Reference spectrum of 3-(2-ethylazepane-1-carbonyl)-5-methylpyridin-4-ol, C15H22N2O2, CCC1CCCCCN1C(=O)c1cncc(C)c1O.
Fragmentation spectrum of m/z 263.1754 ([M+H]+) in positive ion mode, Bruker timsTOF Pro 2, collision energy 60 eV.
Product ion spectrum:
69.071 3
78.035 3
80.051 56
84.045 9
92.050 72
108.045 66
128.144 4
133.040 2
135.056 55
136.040 100
CCS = 162.0
